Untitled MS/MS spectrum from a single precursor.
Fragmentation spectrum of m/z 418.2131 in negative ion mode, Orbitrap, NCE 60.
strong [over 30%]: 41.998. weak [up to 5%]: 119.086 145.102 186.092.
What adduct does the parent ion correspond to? [M-H]-. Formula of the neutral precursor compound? C25H29N3O3. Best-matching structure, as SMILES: Cc1ccc(CC2CCN(C(=O)c3ccc(C4(C)NC(=O)NC4=O)cc3)CC2)cc1C.
